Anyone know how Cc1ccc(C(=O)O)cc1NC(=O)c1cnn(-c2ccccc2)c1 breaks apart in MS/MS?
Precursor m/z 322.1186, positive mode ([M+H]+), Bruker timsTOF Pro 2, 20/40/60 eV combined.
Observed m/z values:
dominant [>30%]: 171.0558 [C10H7N2O+]	304.1085 [C18H14N3O2+]	322.1193 [C18H16N3O3+]
intermediate [5-30%]: 116.0500 [C8H6N+]	77.0386 [C6H5+]	144.0449 [C9H6NO+]
minor [<5%]: 145.0766 [C9H9N2+]	104.0498 [C7H6N+]
